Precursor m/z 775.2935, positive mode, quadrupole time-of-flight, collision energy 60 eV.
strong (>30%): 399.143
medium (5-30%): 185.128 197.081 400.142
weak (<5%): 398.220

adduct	[2M+Na]+
neutral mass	376.1535
formula	C21H20N4O3
smiles	Cc1ccc(N2CCC(NC(=O)c3cccc(-c4nnc(C)o4)c3)C2=O)cc1
name	3-(5-methyl-1,3,4-oxadiazol-2-yl)-N-[1-(4-methylphenyl)-2-oxopyrrolidin-3-yl]benzamide
